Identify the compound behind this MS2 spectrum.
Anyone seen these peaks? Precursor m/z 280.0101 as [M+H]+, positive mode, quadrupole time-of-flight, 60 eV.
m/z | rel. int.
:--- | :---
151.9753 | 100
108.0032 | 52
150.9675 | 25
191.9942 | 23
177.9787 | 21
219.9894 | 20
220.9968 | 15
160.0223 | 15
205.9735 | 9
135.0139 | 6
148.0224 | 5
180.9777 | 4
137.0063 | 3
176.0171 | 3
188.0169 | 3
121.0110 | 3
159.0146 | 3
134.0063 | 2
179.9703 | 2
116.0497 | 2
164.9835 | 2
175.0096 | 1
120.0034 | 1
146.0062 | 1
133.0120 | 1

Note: [M+H]+ assumed; M = 280.0101 - 1.0073 = 279.0028 Da.
Even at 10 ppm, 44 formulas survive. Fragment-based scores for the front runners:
C5H15ClN3O2PS2 -1.3 ppm, 86%
C12H9NO3S2 +1.6 ppm, 96%
C10H6FN5S2 -7.3 ppm, 79%
C5H9F3N3O3PS -9.4 ppm, 83%
Formula C12H9NO3S2 matches the most product ion signal (+1.6 ppm, 9 rings plus double bonds).
Fragment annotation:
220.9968 C10H7NOS2+, loss of C2H3O2
219.9894 C10H6NOS2+, loss of acetic acid (C2H4O2)
205.9735 C9H4NOS2+, loss of C3H6O2
191.9942 C9H6NS2+, loss of C3H4O3
177.9787 C8H4NS2+, loss of C4H6O3
Substructures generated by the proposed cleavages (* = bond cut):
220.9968 *Oc1cc2sc(C)nc2c2sccc12
219.9894 *Oc1cc2sc(C)nc2c2sccc12
205.9735 *Oc1cc2sc(*)nc2c2sccc12
191.9942 *c1nc2c(cc(*)c3ccsc32)s1
The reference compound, Cc1nc2c(cc(OCC(=O)O)c3ccsc32)s1, has the formula C12H9NO3S2.
